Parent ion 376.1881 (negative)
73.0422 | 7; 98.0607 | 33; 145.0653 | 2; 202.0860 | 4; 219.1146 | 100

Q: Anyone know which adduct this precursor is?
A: [M+HCOO]-
Q: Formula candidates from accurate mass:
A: C18H25N3O3 (+0.9 ppm), C13H26ClN7O (+3.5 ppm), C18H25F4N (-7.3 ppm); 23 CHNOPSFCl formulas within 10 ppm
Q: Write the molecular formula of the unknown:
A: C18H25N3O3
Q: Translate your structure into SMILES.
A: Cc1ccc(CCC(=O)NCC(=O)N2CCCC(C(N)=O)C2)cc1
Q: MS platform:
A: Bruker timsTOF Pro 2
Q: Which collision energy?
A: 40 eV
Q: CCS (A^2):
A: 188.5
